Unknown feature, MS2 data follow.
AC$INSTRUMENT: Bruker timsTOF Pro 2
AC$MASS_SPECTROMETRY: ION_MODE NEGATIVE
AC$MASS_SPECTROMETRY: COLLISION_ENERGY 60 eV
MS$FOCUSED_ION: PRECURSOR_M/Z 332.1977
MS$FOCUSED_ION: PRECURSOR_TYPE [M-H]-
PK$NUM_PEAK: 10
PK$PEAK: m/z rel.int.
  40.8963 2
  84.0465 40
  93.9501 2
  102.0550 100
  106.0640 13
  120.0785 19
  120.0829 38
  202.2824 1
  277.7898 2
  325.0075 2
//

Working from [M-H]-: M = 332.1977 + 1.0073 = 333.2050 Da.
Exam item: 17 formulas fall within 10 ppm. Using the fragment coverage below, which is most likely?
C18H27N3O3 -0.8 ppm, 97%
C12H28N7O2P +2.3 ppm, 97%
C11H24FN9O2 +3.8 ppm, 97%
C15H28FN3O4 -4.2 ppm, 97%
C16H32NO4P -5.8 ppm, 97%
Coverage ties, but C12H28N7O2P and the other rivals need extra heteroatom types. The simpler C18H27N3O3 is right (-0.8 ppm; RDBE 7).
Top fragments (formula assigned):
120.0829 C8H10N-, loss of C10H16N2O3
102.0550 C4H8NO2-, loss of C14H18N2O
84.0465 C4H6NO-, loss of C14H20N2O2
Everything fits 3-{N-methyl-3-[4-(3-methylphenyl)piperazin-1-yl]propanamido}propanoic acid, C18H27N3O3, SMILES Cc1cccc(N2CCN(CCC(=O)N(C)CCC(=O)O)CC2)c1.
